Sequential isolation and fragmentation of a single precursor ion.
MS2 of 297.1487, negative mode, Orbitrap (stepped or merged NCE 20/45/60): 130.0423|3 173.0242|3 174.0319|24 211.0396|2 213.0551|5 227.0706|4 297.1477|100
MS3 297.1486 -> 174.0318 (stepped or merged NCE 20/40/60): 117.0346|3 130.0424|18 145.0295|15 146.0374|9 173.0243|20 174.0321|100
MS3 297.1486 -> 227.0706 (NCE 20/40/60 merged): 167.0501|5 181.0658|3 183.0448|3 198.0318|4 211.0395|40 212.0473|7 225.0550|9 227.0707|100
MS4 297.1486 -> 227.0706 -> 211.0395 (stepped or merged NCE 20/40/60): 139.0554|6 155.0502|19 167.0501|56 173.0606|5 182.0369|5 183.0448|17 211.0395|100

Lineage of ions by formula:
C19H21O3- -(C9H15)-> C10H6O3-
C19H21O3- -(C5H10)-> C14H11O3- -(CH4)-> C13H7O3-
What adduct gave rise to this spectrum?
[M-H]-
Based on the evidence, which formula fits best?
C19H22O3
Into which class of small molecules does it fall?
Terpene lactones
Structure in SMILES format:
CC(C)=CCCC(C)=CCc1cc2ccc(=O)oc2cc1O
Identify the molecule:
Ostruthin
Producer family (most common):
Apiaceae
